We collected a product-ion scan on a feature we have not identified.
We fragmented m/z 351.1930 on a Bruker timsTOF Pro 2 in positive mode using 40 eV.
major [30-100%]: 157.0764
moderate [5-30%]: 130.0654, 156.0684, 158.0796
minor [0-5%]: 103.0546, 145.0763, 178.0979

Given [M+H]+, one obtains M = 351.1930 - 1.0073 = 350.1857 Da.
Searched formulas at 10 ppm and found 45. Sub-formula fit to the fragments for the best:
C19H22N6O +0.6 ppm, 94%
C16H23FN6O2 -2.7 ppm, 94%
C17H27N4O2P -4.1 ppm, 94%
C18H27ClN4O -4.6 ppm, 94%
C16H26N6OS -9.0 ppm, 94%
Tie-break: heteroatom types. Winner C19H22N6O (+0.6 ppm, RDBE 12); runner-up C16H23FN6O2 needs more element kinds.
Assigned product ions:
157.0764 C10H9N2+, loss of C9H14N4O
156.0684 C10H8N2+, loss of C9H15N4O
145.0763 C9H9N2+, loss of C10H14N4O
Matched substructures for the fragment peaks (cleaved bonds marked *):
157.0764 *Cc1nccn1-c1ccccc1
156.0684 *Cc1nccn1-c1ccccc1
145.0763 *c1nccn1-c1ccccc1
Identified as C1(c2ccnn2C)NC(=O)CCC1NCc1nccn1-c1ccccc1 (molecular formula C19H22N6O).
